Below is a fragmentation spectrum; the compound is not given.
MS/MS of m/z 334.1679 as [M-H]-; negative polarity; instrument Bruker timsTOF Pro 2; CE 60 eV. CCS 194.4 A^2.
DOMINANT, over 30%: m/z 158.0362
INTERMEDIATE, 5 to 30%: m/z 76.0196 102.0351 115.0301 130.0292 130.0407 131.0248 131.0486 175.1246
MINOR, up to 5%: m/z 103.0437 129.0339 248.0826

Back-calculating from [M-H]-, 334.1679 + 1.0073 yields a neutral mass of 335.1752 Da.
At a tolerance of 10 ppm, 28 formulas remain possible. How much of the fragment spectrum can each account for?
C19H21N5O +1.7 ppm, 100%
C16H22FN5O2 -1.7 ppm, 99%
C16H25N5OS -8.4 ppm, 99%
Parsimony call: C19H21N5O (+1.7 ppm, RDBE 12) beats C16H22FN5O2, which covers the fragments equally but needs more heteroatom kinds.
Interpreting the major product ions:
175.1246 C11H15N2-, loss of C8H5N3O
158.0362 C8H4N3O-, loss of C11H16N2
131.0248 C7H3N2O-, loss of C12H17N3
130.0407 C7H4N3-, loss of C12H16N2O
130.0292 C8H4NO-, loss of C11H16N4
115.0301 C7H3N2-, loss of C12H17N3O
102.0351 C7H4N-, loss of C12H16N4O
76.0196 C5H2N-, loss of C14H18N4O
Q: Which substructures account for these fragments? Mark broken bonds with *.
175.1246 *c1ccc(N2CCC(C)CC2)nc1
158.0362 *C(=O)Nc1ccc2[nH]ncc2c1
130.0407 *Nc1ccc2[nH]ncc2c1
115.0301 *c1ccc2[nH]ncc2c1
These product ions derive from CC1CCN(c2ccc(C(=O)Nc3ccc4[nH]ncc4c3)cn2)CC1, molecular formula C19H21N5O.
